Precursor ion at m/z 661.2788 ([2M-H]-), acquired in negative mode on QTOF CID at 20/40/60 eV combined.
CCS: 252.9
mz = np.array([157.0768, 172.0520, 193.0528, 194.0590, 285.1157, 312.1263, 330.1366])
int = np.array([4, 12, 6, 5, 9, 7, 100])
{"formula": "C19H17N5O", "groups": "amide, aniline nitrogen, nitrile, benzene ring, pyrazole", "smiles": "CNc1ccc(C#N)cc1NC(=O)c1cnn(Cc2ccccc2)c1", "name": "1-benzyl-N-[5-cyano-2-(methylamino)phenyl]-1H-pyrazole-4-carboxamide"}
